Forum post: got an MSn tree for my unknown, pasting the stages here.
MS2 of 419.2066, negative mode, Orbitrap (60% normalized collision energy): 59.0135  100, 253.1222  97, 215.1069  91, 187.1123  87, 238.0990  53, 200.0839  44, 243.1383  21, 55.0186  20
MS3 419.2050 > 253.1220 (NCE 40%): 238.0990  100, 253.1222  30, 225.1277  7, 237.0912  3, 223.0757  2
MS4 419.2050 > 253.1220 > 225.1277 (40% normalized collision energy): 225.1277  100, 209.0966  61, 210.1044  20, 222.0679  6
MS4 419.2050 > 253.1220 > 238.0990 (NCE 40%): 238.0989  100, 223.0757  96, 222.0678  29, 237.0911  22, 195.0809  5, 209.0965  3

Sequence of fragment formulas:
C23H31O7- -(C6H14O5)-> C17H17O2- -(CO)-> C16H17O-
C23H31O7- -(C6H14O5)-> C17H17O2- -(CH3)-> C16H14O2-
Question: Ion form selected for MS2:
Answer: [M-H]-
Question: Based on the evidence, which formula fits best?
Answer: C23H32O7
Question: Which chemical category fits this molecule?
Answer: Prenol lipids / Diterpenoids
Question: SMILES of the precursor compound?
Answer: C1CC(O)C2(C)c3c(O)cc(C(C)C)cc3C(O)C(OC(C)=O)C2C1(C)C(=O)OC
